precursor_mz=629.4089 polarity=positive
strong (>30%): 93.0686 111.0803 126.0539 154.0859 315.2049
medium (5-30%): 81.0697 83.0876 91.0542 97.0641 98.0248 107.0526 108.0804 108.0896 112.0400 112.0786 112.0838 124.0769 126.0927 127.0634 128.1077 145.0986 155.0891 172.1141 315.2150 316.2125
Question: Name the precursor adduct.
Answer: [2M+H]+
Question: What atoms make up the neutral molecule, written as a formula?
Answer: C19H26N2O2
Question: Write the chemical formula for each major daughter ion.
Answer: 154.0859 C8H12NO2+, 111.0803 C7H11O+, 93.0686 C7H9+
Question: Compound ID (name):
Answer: N-{[1-(2-methylphenyl)cyclopropyl]methyl}-2-oxa-7-azaspiro[4.4]nonane-7-carboxamide
Question: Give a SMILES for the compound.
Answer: Cc1ccccc1C1(CNC(=O)N2CCC3(CCOC3)C2)CC1
Question: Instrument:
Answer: Bruker timsTOF Pro 2
Question: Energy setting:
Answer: 60 eV
Question: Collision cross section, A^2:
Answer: 255.3
